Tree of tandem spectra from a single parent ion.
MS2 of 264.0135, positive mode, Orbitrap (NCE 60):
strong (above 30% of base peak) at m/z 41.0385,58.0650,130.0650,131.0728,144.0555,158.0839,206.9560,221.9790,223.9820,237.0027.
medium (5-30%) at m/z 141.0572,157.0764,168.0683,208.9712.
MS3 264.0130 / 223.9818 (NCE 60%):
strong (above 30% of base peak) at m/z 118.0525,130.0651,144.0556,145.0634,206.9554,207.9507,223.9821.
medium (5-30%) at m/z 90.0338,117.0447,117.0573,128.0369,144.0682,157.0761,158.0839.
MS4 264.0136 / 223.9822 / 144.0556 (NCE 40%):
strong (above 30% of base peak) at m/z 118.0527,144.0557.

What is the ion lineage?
C11H11BrN3+, minus C3H4 gives C8H7BrN3+, minus BrH gives C8H6N3+
{"adduct": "[M+H]+", "formula": "C11H10BrN3", "class": "Diazanaphthalenes / Benzodiazines", "smiles": "C=CCNc1ncnc2ccc(Br)cc12", "name": "SMER28"}
